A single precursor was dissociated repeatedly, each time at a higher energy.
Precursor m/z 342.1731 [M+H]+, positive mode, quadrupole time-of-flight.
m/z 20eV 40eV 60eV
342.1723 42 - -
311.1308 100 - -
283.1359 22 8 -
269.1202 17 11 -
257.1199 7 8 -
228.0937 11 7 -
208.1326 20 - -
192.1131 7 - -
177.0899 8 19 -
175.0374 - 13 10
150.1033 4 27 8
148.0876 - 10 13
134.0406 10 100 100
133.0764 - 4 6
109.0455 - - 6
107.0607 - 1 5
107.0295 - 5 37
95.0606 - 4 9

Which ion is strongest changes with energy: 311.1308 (C17H16FN4O+) at the low end, 134.0406 (C8H5FN+) at the high end.
FRAGMENTS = 311.1308 C17H16FN4O+; 283.1359 C16H16FN4+; 269.1202 C15H14FN4+; 228.0937 C13H11FN3+; 208.1326 C10H16N4O+; 177.0899 C9H11N3O+; 134.0406 C8H5FN+; 107.0295 C7H4F+
FORMULA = C18H20FN5O
SMILES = CN1C(=O)CCC(NCc2ccc(C#N)cc2F)C1c1ccnn1C
